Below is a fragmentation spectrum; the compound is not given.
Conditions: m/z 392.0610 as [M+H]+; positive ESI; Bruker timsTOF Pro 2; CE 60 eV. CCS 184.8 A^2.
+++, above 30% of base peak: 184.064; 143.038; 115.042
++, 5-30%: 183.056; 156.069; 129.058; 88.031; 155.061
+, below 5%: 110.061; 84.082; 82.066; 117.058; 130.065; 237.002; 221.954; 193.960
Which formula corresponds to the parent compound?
C17H18BrN3O3
Proposed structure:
Cc1cc(C(=O)N2CCC(C(=O)O)CC2)nn1-c1ccc(Br)cc1
